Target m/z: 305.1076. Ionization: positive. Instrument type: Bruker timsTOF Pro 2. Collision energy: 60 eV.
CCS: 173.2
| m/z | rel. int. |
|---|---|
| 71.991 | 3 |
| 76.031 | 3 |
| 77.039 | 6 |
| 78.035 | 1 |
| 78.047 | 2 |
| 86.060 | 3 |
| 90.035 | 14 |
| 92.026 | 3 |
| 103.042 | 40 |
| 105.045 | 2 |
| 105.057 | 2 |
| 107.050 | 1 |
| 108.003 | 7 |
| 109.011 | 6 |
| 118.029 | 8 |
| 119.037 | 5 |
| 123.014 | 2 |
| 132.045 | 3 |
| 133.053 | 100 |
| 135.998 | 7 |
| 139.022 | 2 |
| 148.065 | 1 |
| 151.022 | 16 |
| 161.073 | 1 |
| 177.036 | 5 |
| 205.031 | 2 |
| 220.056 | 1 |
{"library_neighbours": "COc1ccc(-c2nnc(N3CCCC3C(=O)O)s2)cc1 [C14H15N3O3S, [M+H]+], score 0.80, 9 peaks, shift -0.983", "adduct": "[M+H]+", "candidate_formulas": "C14H16N4O2S (+3.0 ppm), C10H22ClFN2O3S (-6.7 ppm), C18H18ClFO (-8.9 ppm); 50 CHNOPSFCl formulas within 10 ppm", "formula": "C14H16N4O2S", "fragments": "86.060 C4H8NO+, 77.039 C6H5+", "groups": "amide, methoxy, benzene ring", "smiles": "COc1ccc(-c2nnc(N3CC(C)(C(N)=O)C3)s2)cc1", "name": "1-[5-(4-methoxyphenyl)-1,3,4-thiadiazol-2-yl]-3-methylazetidine-3-carboxamide"}
